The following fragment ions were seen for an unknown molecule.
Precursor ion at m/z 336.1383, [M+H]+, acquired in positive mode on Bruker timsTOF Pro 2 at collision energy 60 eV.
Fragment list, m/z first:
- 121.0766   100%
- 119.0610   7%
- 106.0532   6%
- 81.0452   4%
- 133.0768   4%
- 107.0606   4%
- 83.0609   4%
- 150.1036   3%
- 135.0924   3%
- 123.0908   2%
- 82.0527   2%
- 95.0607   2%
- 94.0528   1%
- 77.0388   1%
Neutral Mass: 335.1304
Precursor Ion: C16H22N3O3S+
Fragments: 121.0766 C7H9N2+, 119.0610 C7H7N2+, 106.0532 C6H6N2+
Formula: C16H21N3O3S
Rdbe: 8
Groups: sulfonamide; benzene ring; imidazole
Smiles: c1cnc2n1CCC(CNS(=O)(=O)c1cccc(OCC)c1)C2
